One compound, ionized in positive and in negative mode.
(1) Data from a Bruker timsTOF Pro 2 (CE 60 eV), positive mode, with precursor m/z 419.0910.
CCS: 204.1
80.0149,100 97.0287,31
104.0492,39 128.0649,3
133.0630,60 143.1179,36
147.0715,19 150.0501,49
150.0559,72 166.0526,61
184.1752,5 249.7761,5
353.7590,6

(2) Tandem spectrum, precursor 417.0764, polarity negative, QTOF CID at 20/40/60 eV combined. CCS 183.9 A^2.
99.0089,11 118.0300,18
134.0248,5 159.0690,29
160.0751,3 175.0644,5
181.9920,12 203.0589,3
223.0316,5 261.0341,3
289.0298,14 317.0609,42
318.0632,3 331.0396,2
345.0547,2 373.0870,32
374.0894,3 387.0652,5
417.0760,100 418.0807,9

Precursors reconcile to 418.0837 from 419.0910 as [M+H]+; 418.0837 from 417.0764 as [M-H]-.
From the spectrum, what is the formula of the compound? C19H18N2O7S
Peak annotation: from the [M-H]- precursor, 373.0870 C18H17N2O5S-; 317.0609 C15H13N2O4S-; 289.0298 C13H9N2O4S-; 159.0690 C10H9NO-; 118.0300 C7H4NO-
Tentative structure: O=C(O)C1CC(=O)N(c2ccc(S(=O)(=O)Nc3ccc4c(c3)OCCO4)cc2)C1
